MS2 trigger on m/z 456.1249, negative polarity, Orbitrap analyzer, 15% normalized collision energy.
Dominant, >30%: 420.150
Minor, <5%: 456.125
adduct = [M+Cl]-
candidate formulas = C19H29F2NO3S2 (-0.5 ppm), C14H22ClF2N9O2 (+0.5 ppm), C22H23N5O2S (-4.1 ppm); 79 CHNOPSFCl formulas within 5 ppm
formula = C22H23N5O2S
fragments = 420.150 C22H22N5O2S-
smiles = c1cnccc1-c1cc(C(=O)N2CCC(C(=O)Nc3cccc(SC)c3)CC2)[nH]n1
name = N-[3-(METHYLSULFANYL)PHENYL]-1-[5-(PYRIDIN-4-YL)-1H-PYRAZOLE-3-CARBONYL]PIPERIDINE-4-CARBOXAMIDE
